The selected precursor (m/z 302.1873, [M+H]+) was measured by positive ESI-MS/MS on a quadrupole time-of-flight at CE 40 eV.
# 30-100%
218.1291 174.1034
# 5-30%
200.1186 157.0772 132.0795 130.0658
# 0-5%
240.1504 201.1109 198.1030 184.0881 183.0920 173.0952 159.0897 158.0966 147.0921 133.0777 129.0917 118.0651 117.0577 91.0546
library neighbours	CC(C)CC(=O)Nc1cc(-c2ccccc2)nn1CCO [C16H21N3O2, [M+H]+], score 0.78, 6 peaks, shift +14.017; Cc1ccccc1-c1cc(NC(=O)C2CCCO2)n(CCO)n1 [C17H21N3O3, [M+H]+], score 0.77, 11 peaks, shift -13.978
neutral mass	301.1790
candidate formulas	C12H26F3N3S (+0.2 ppm), C14H24FN3O3 (-0.5 ppm), C15H28NO3P (-2.2 ppm), C17H23N3O2 (+3.3 ppm), C12H23F4N3O (+7.6 ppm); 16 CHNOPSFCl formulas within 10 ppm
formula	C17H23N3O2
fragments	240.1504 C15H18N3+, 218.1291 C12H16N3O+, 200.1186 C12H14N3+, 174.1034 C10H12N3+, 157.0772 C10H9N2+
rdbe	8
smiles	Cc1ccccc1-c1cc(NC(=O)CC(C)C)n(CCO)n1
name	N-[1-(2-hydroxyethyl)-3-(2-methylphenyl)-1H-pyrazol-5-yl]-3-methylbutanamide
